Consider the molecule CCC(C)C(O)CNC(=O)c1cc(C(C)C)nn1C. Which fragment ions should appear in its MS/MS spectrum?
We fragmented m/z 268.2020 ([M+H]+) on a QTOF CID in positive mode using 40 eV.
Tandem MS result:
strong (>30%): 83.061 [C4H7N2+] 109.040 [C5H5N2O+] 151.087 [C8H11N2O+]
medium (5-30%): 95.061 123.092 [C7H11N2+] 125.108 [C7H13N2+] 126.066 [C5H8N3O+] 138.067 [C6H8N3O+] 168.113 [C8H14N3O+] 180.114 [C9H14N3O+] 208.145 [C11H18N3O+] 250.192 [C14H24N3O+]
Collision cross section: 174.4
